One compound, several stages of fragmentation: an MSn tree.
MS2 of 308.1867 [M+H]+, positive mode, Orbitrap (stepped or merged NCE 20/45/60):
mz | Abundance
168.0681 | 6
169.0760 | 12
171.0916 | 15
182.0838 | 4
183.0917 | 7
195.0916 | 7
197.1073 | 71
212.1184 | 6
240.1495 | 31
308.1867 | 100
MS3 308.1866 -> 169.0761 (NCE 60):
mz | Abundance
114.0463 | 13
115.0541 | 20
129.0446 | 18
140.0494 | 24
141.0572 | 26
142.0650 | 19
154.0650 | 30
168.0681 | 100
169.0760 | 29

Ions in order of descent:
C18H22N5+ -(C7H13N3)-> C11H9N2+
1. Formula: C18H21N5
2. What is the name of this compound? 2-{1-[2-(1H-pyrazol-1-yl)ethyl]piperidin-4-yl}-1,8-naphthyridine
3. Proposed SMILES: c1cnc2nc(C3CCN(CCn4cccn4)CC3)ccc2c1
